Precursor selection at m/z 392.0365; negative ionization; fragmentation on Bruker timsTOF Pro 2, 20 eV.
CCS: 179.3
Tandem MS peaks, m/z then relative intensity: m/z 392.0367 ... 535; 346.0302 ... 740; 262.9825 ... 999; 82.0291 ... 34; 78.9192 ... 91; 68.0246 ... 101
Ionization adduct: [M+HCOO]-. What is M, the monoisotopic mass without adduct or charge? 347.0382. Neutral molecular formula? C14H14BrN5O. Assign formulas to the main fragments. 346.0302 C14H13BrN5O-, 262.9825 C11H8BrN2O-, 68.0246 C2H2N3-. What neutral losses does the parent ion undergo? CH2O2 (formic acid from the adduct) to 346.0302. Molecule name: 3-bromo-4-{3-hydroxy-3-[(1H-1,2,3-triazol-1-yl)methyl]pyrrolidin-1-yl}benzonitrile. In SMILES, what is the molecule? N#Cc1ccc(N2CCC(O)(Cn3ccnn3)C2)c(Br)c1.
